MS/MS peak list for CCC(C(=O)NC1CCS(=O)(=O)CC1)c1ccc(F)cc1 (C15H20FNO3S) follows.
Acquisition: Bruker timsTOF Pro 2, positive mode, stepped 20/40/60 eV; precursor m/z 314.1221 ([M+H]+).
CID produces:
DOMINANT (30-100%): [109.045 / 137.077]
INTERMEDIATE (5-30%): [150.059]
MINOR (0-5%): [83.029 / 314.122 / 133.032 / 112.076]
CCS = 171.5
